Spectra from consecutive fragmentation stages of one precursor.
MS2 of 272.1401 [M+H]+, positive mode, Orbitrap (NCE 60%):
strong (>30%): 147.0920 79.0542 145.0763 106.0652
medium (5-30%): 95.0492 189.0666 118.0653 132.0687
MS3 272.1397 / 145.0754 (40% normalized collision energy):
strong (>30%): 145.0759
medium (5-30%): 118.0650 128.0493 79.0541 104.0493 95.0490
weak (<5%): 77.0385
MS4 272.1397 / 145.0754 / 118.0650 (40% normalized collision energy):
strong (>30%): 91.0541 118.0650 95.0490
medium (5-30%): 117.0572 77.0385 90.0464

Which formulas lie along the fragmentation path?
C15H18N3O2+, minus C6H9NO2 gives C9H9N2+, minus CHN gives C8H8N+
Question: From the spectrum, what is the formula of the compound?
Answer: C15H17N3O2
Question: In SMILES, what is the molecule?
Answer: Cc1ncc2c(n1)CCCC2NC(=O)Cc1ccco1
